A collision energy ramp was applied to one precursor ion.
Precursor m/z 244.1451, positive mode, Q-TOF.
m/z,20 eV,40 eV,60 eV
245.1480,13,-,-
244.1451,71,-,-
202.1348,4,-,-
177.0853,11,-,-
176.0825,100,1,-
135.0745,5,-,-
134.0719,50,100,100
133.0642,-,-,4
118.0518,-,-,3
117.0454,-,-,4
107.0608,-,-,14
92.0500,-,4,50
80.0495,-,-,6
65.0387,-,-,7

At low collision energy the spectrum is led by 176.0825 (C9H10N3O+); at high energy, 134.0719 (C7H8N3+) takes over.
{"adduct": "[M+H]+", "fragments": "176.0825 C9H10N3O+; 134.0719 C7H8N3+", "formula": "C14H17N3O", "smiles": "CC(=O)Nc1nc2ccccc2n1C1CCCC1", "name": "N-(1-cyclopentyl-1H-1,3-benzodiazol-2-yl)acetamide"}
